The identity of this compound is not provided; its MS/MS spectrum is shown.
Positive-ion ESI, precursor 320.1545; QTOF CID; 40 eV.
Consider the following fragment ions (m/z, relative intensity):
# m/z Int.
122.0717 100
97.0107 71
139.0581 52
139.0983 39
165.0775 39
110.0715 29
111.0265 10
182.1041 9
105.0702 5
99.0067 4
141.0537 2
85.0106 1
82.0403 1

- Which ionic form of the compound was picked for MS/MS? [M+H]+
- m/z 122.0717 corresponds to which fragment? C6H8N3+
- Mass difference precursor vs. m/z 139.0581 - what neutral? C7H11N5O
- Neutral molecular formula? C15H21N5OS
- Please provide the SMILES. n12c(nnc1CNC(=O)NC(c1cccs1)C(C)C)CCC2
